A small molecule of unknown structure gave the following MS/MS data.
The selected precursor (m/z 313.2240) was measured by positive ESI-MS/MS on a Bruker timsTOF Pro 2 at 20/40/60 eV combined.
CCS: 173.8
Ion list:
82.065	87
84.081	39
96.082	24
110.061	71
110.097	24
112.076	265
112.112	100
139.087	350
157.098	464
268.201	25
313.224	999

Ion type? [M+H]+. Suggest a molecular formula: C15H28N4O3. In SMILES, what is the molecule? CCN1CCC(NC(=O)CN2CCCC(O)(C(N)=O)C2)CC1.
